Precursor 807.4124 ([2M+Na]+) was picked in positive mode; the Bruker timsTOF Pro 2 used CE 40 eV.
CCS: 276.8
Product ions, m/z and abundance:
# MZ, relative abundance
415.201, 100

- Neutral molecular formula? C21H29FN2O4
